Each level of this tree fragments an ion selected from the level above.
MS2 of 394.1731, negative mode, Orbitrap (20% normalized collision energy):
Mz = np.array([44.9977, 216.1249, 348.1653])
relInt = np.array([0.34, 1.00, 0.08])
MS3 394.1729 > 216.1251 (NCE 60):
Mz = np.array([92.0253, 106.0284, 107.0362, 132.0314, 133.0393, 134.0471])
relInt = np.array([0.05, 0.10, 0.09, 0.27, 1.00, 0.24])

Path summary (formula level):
C17H24N5O6- -(C6H10O6)-> C11H14N5-
{"adduct": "[M+HCOO]-", "formula": "C16H23N5O4", "smiles": "OCC1OC(n2cnc3c(NC4CCCCC4)ncnc32)C(O)C1O", "name": "N6-Cyclohexyladenosine"}
